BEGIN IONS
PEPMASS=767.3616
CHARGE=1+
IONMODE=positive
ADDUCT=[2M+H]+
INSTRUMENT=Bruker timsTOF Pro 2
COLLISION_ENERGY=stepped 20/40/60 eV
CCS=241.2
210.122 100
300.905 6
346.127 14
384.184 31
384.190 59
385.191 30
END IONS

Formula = C17H23F2N5O3
Fragments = 384.184 C17H24F2N5O3+
